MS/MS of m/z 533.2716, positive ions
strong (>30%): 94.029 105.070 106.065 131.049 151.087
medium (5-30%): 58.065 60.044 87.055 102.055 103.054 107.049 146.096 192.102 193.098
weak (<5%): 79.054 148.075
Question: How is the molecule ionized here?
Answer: [M+NH4]+
Question: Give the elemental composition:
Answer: C25H33N5O7
Question: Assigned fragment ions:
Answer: 151.087 C8H11N2O+, 131.049 C9H7O+, 106.065 C7H8N+, 105.070 C8H9+, 94.029 C5H4NO+
Question: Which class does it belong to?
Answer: Organic acids and derivatives > Peptidomimetics > Hybrid peptides
Question: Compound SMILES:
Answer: CCC(NC(=O)CC(NC(=O)C(CO)NC(=O)C(CC)NC(=O)c1ccc[nH]1)c1ccccc1)C(=O)O
Question: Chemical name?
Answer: Asterinin D
Question: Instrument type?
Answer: Orbitrap ID-X
Question: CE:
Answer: NCE 60
